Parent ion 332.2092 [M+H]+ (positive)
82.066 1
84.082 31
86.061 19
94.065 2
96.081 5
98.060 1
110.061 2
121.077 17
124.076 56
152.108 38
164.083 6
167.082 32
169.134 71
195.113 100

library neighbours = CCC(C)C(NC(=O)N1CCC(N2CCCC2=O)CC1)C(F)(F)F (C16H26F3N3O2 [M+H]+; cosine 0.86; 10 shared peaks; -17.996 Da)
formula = C17H25N5O2
fragments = 195.113 C10H15N2O2+; 169.134 C9H17N2O+; 167.082 C8H11N2O2+; 152.108 C9H14NO+; 124.076 C7H10NO+
smiles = O=C(NC1CCc2cn[nH]c2C1)N1CCC(N2CCCC2=O)CC1
instrument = Bruker timsTOF Pro 2
collision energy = 40 eV
ccs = 172.5
